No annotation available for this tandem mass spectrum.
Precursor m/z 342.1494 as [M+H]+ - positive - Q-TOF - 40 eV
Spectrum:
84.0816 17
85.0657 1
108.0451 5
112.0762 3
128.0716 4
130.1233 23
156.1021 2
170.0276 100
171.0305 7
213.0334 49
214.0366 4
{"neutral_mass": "341.1409", "precursor_ion": "C15H24N3O4S+", "fragments": "213.0334 C8H9N2O3S+, 170.0276 C7H8NO2S+, 130.1233 C7H16NO+, 128.0716 C6H10NO2+, 112.0762 C6H10NO+, 108.0451 C6H6NO+, 84.0816 C5H10N+", "formula": "C15H23N3O4S", "rdbe": "6", "groups": "urea; pyridine; pyrrolidine", "smiles": "C(C)OCC1CCN(C(=O)NCc2ncccc2S(C)(=O)=O)C1"}
